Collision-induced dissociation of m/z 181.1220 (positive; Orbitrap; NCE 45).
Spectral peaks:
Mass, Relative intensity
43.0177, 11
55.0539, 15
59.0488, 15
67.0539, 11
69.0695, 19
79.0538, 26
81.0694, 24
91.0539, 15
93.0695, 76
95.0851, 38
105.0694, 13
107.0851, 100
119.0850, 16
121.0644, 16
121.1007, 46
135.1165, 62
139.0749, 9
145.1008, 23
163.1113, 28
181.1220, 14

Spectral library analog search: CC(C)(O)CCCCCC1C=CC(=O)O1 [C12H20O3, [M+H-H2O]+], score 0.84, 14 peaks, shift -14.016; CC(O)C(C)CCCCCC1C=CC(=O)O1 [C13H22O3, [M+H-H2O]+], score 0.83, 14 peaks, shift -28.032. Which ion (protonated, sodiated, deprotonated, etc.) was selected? [M+H]+. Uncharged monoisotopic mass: 180.1150. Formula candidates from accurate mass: C11H16O2 (-1.7 ppm), C6H17ClN4 (+3.0 ppm). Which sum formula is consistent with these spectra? C11H16O2. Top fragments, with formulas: 163.1113 C11H15O+, 135.1165 C10H15+, 121.1007 C9H13+, 107.0851 C8H11+, 95.0851 C7H11+, 93.0695 C7H9+, 81.0694 C6H9+, 79.0538 C6H7+. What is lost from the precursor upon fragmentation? H2O (water) to 163.1113, CH2O2 (formic acid (or H2O + CO)) to 135.1165. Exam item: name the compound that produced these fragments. Dihydroactinidiolide. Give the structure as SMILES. CC1(C)CCCC2(C)OC(=O)C=C12. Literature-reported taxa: Nicotiana tabacum, Vitis vinifera and 4 more.
